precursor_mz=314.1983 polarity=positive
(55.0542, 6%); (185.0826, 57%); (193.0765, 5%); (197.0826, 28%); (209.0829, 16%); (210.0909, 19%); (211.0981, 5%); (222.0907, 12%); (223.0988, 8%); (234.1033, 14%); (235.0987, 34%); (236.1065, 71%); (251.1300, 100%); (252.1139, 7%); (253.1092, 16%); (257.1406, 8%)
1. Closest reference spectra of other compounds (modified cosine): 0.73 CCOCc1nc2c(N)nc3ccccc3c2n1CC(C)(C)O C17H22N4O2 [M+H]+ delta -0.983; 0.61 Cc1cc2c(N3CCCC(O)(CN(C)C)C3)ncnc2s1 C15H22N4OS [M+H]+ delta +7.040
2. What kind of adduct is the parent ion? [M+H]+
3. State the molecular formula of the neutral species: C17H23N5O
4. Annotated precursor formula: C17H24N5O+
5. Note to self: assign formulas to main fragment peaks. 253.1092 C14H13N4O+, 251.1300 C15H15N4+, 235.0987 C14H11N4+, 197.0826 C11H9N4+, 185.0826 C10H9N4+
6. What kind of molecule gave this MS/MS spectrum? Imidazoquinolines
7. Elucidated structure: CCNCc1nc2c(N)nc3ccccc3c2n1CC(C)(C)O
8. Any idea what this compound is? Gardiquimod
9. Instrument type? Orbitrap ID-X
10. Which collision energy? NCE 60%
